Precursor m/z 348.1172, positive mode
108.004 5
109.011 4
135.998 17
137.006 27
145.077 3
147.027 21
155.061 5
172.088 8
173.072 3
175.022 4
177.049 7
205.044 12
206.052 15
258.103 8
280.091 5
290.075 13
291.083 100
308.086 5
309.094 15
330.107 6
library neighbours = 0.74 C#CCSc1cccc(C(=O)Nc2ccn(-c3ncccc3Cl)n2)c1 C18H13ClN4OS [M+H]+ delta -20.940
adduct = [M+H]+
neutral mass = 347.1092
formula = C20H17N3OS
smiles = C#CCSc1cccc(C(=O)Nc2nn(-c3ccccc3)cc2C)c1
name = N-(4-methyl-1-phenyl-1H-pyrazol-3-yl)-3-(prop-2-yn-1-ylsulfanyl)benzamide
instrument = Bruker timsTOF Pro 2
collision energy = 40 eV
ccs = 189.6
